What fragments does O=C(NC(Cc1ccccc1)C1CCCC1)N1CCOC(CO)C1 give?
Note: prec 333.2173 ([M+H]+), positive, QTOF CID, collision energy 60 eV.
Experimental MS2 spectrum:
**Big peaks (>30%)** 91.055 [C7H7+]
**Mid-size peaks (5-30%)** 74.060 [C3H8NO+]; 100.076 [C5H10NO+]; 105.071 [C8H9+]; 118.087 [C5H12NO2+]
**Small peaks (<5%)** 65.039 [C5H5+]; 70.066 [C4H8N+]; 79.054 [C6H7+]; 82.065 [C5H8N+]; 88.076 [C4H10NO+]
CCS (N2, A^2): 176.5
